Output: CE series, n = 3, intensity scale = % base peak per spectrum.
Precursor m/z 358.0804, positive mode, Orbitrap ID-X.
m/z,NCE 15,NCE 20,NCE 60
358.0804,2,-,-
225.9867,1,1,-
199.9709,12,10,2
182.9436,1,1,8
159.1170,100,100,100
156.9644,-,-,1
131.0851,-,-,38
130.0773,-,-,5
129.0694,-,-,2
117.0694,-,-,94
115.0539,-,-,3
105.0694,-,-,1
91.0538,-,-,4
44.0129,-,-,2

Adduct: [M+H]+
Formula: C19H20BrNO
Smiles: CC(NC(=O)c1ccc(Br)cc1)c1ccc2c(c1)CCCC2
